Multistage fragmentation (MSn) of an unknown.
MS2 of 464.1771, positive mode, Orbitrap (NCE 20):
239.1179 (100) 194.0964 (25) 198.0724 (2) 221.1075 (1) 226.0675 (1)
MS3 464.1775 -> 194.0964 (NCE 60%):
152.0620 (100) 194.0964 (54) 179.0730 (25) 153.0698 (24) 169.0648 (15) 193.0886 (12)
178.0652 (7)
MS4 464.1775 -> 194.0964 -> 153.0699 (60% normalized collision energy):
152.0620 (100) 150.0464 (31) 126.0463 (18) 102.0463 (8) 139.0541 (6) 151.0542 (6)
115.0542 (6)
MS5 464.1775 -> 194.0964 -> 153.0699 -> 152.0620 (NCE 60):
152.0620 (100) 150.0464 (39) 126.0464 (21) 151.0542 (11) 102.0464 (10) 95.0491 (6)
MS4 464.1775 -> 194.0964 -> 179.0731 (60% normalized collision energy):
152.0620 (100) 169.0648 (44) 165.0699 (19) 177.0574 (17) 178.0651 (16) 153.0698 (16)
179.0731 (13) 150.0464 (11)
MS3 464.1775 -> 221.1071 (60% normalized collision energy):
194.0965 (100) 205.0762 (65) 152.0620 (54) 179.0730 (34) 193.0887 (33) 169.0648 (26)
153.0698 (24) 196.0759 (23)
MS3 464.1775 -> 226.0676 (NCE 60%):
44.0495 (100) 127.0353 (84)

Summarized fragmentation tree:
C26H24F2N3O3+ -(C12H12F2N2O3)-> C14H12N+ -(C2H3N)-> C12H9+ -(H)-> C12H8+
C26H24F2N3O3+ -(C12H12F2N2O3)-> C14H12N+ -(CH3)-> C13H9N+
C26H24F2N3O3+ -(C11H11F2NO3)-> C15H13N2+
C26H24F2N3O3+ -(C15H14N2O)-> C11H10F2NO2+
adduct: [M+H]+
formula: C26H23F2N3O3
class: Organic acids and derivatives > Carboxylic acids and derivatives > Amino acids, peptides, and analogues
smiles: CC(NC(=O)Cc1cc(F)cc(F)c1)C(=O)NC1C(=O)N(C)c2ccccc2-c2ccccc21
